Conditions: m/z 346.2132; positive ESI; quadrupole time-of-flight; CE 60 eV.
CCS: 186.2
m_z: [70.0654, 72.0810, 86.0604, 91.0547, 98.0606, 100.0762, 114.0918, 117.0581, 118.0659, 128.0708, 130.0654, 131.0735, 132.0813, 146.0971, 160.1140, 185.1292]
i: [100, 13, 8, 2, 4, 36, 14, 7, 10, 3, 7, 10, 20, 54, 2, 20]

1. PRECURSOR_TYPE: [M+H]+
2. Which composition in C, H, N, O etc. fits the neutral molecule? C19H27N3O3
3. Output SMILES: C(C)(C(=O)N1CCCc2ccccc21)N(C)CC(=O)N1CCOCC1
